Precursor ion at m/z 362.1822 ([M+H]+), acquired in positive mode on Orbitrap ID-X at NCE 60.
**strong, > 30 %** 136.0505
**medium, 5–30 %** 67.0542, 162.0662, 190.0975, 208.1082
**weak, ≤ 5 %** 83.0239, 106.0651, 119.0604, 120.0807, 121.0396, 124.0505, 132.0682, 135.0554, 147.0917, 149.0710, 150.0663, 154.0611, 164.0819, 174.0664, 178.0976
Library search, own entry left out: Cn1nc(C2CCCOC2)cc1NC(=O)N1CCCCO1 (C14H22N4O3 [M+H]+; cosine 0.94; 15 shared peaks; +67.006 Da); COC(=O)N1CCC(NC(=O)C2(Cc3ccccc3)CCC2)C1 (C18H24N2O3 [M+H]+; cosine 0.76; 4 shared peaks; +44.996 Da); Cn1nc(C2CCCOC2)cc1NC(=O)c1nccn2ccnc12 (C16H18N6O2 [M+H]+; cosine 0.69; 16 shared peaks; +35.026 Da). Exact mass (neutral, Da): 361.1750. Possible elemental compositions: C17H23N5O4 (-0.2 ppm), C13H28FNO9 (+0.3 ppm), C17H31NO3S2 (+1.1 ppm), C13H27F3N3O3P (+2.0 ppm), C18H24FN5S (+3.5 ppm); 28 CHNOPSFCl formulas within 5 ppm. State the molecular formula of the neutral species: C17H23N5O4. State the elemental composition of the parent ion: C17H24N5O4+. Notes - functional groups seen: amide; pyrazole. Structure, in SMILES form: CC(C)c1cc(NC(=O)C(=O)Nc2cc(C3CCCOC3)nn2C)no1.
